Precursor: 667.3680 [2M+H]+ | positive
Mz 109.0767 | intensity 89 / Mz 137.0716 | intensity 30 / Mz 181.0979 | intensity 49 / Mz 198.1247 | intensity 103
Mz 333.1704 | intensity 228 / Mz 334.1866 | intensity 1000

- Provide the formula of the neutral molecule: C16H23N5O3
- RDBE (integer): 8
- Give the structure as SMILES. CCn1cc(OC2COCC2NC(=O)Cc2c(C)n[nH]c2C)cn1
- Which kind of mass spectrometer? Bruker timsTOF Pro 2
- CE: stepped 20/40/60 eV
- Collision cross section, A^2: 250.5
